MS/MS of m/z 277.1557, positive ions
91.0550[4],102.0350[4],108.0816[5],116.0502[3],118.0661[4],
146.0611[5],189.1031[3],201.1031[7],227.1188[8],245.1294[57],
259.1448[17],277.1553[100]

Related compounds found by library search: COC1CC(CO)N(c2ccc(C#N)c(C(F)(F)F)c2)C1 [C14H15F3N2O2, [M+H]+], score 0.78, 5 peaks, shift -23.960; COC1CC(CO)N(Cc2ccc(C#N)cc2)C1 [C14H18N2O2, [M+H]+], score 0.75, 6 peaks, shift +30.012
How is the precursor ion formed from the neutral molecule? [M+H]+
Molecular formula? C15H20N2O3
For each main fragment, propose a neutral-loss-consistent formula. 259.1448 C15H19N2O2+; 245.1294 C14H17N2O2+; 227.1188 C14H15N2O+
What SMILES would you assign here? COC1CC(CO)N(CCOc2cccc(C#N)c2)C1
MS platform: Bruker timsTOF Pro 2
Collision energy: 20/40/60 eV combined
